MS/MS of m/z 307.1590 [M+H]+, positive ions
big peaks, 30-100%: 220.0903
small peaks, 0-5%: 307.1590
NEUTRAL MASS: 306.1514
FORMULA: C15H22N4OS
FRAGMENTS: 220.0903 C11H14N3S+
NEUTRAL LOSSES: C4H9NO (morpholine) to 220.0903
GROUPS: tertiary amine, morpholine, thiophene, pyrimidine
SMILES: Cc1sc2ncnc(NCCCN3CCOCC3)c2c1C
INSTRUMENT: Orbitrap ID-X
COLLISION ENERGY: 30% (normalized)
